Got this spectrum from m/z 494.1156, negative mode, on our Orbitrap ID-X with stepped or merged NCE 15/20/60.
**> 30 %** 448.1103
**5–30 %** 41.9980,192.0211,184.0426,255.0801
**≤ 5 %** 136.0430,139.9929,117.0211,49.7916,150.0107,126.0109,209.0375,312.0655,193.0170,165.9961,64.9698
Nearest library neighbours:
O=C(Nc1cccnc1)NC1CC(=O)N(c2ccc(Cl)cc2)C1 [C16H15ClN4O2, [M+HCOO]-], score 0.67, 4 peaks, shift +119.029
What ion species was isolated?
[M+HCOO]-
What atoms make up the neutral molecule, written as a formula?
C21H24ClN3O4S
Fragment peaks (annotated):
448.1103 C21H23ClN3O4S-, 255.0801 C11H15N2O3S-, 41.9980 CNO-
Suggested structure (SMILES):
CCN(CC)S(=O)(=O)c1ccc(C(=O)NC2CC(=O)N(c3ccc(Cl)cc3)C2)cc1
